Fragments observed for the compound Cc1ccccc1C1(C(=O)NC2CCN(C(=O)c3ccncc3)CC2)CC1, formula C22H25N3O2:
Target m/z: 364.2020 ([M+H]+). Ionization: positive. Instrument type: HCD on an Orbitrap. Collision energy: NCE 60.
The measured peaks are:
peak_mz:78.0334; rel:5; ann:C5H4N+
peak_mz:79.0413; rel:11; ann:C5H5N+
peak_mz:80.0491; rel:58; ann:C5H6N+
peak_mz:82.0647; rel:10; ann:C5H8N+
peak_mz:91.0538; rel:70; ann:C7H7+
peak_mz:106.0284; rel:11; ann:C6H4NO+
peak_mz:107.0361; rel:4; ann:C6H5NO+
peak_mz:116.0617; rel:12; ann:C9H8+
peak_mz:129.0695; rel:18; ann:C10H9+
peak_mz:131.0852; rel:100; ann:C10H11+
peak_mz:135.0549; rel:41; ann:C7H7N2O+
peak_mz:189.1020; rel:6; ann:C11H13N2O+
